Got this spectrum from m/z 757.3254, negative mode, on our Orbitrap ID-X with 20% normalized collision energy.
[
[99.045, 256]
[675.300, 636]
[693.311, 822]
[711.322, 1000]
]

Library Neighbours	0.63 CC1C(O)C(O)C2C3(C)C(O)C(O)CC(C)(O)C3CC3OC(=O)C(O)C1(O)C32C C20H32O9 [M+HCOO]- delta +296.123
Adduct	[M+HCOO]-
Neutral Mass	712.3306
Formula	C35H52O15
Fragments	711.322 C35H51O15-; 693.311 C35H49O14-; 675.300 C35H47O13-; 99.045 C5H7O2-
Class	Steroids and steroid derivatives / Steroid lactones
Groups	lactone; aldehyde; alcohol; glycoside; steroid-type tetracycle
Smiles	CC1OC(OC2CCC3(C=O)C(CCC4C3CCC3(C)C(C5=CC(=O)OC5)C(O)CC43O)C2)C(O)C(O)C1OC1OC(CO)C(O)C(O)C1O
Name	3-{[6-Deoxy-4-O-(beta-D-glucopyranosyl)-alpha-L-mannopyranosyl]oxy}-14,16-dihydroxy-19-oxocard-20(22)-enolide
